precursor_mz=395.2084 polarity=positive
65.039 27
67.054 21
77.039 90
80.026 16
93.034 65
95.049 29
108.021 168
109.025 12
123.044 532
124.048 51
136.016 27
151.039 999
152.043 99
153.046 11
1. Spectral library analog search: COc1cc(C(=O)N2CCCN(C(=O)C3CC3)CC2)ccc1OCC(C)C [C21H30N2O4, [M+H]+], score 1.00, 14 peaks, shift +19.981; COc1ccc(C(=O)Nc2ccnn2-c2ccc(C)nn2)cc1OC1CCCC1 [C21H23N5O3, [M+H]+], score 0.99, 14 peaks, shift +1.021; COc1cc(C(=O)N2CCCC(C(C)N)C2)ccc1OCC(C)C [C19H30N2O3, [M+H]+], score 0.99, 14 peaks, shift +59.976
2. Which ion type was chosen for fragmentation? [M+H]+
3. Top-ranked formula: C22H26N4O3
4. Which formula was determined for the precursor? C22H27N4O3+
5. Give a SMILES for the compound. COc1cc(C(=O)N2CCC(c3nnc4ccccn34)CC2)ccc1OC(C)C
6. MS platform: Bruker timsTOF Pro 2
7. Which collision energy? 60 eV
8. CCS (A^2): 201.5
